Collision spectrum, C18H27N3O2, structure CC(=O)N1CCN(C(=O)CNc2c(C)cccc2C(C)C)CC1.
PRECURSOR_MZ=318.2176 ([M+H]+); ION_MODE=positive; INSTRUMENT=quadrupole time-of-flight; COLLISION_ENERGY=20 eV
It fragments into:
120.0816,0.11; 129.1028,0.22; 162.1283,0.53; 276.1710,0.39; 318.2182,1.00
